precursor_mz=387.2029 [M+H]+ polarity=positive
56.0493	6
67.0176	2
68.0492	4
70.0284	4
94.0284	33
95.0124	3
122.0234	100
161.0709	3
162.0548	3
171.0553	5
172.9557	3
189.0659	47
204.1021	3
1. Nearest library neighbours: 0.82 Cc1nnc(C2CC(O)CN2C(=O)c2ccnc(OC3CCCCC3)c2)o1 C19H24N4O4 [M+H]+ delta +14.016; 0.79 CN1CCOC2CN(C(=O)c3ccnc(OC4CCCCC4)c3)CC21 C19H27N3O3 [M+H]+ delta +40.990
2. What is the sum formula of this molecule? C20H26N4O4
3. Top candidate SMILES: CCc1nnc(C2CC(O)CN2C(=O)c2ccnc(OC3CCCCC3)c2)o1
4. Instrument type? Orbitrap ID-X
5. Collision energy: 60% (normalized)
